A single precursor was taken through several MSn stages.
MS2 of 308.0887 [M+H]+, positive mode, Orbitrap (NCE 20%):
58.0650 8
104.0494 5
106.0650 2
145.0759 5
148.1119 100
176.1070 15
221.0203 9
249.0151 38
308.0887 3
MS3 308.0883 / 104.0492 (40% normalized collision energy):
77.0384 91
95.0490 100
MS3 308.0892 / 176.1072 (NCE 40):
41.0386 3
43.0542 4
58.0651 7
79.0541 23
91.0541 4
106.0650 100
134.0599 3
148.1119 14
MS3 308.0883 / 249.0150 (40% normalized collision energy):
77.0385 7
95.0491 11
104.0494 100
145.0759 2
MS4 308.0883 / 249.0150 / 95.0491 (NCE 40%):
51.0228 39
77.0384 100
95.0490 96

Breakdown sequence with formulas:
C14H18N3OS2+, minus C7H12N2OS2 gives C7H6N+
C14H18N3OS2+, minus C3H4N2S2 gives C11H14NO+
C14H18N3OS2+, minus C3H9N gives C11H9N2OS2+
{"formula": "C14H17N3OS2", "smiles": "Cc1nnc(SC(C(=O)NC(C)C)c2ccccc2)s1"}
